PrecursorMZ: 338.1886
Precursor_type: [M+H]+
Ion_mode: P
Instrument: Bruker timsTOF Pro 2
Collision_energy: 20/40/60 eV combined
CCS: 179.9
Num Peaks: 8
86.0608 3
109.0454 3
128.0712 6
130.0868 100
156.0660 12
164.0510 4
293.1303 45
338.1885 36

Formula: C17H24FN3O3
Smiles: C(c1ccc(CNC(=O)N2CC3COCC(C2)O3)cc1F)N(C)C
